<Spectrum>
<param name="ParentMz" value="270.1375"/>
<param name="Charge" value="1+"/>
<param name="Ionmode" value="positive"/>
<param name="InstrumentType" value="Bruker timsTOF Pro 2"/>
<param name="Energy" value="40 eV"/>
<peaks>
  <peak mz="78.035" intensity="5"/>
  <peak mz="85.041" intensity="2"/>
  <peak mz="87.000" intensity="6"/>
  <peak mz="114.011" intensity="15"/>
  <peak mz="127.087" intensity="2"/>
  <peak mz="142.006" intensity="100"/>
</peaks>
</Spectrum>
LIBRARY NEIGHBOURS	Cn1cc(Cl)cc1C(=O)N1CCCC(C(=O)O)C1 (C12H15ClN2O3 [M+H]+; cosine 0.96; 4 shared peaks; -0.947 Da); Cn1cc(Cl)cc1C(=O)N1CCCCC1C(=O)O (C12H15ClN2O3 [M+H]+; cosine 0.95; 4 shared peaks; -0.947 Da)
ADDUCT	[M+H]+
FORMULA	C13H20ClN3O
SMILES	CCCN(C(=O)c1cc(Cl)cn1C)C1CCNC1
